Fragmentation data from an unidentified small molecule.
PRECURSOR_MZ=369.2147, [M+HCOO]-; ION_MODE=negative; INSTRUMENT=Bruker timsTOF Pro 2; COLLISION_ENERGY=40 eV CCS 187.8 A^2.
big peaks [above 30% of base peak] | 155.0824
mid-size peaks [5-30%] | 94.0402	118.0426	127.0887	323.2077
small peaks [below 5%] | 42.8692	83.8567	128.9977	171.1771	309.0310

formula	C16H28N4O3
smiles	CC(C)(C)C(NC(N)=O)C(=O)N1CCC(N2CCCC2=O)CC1
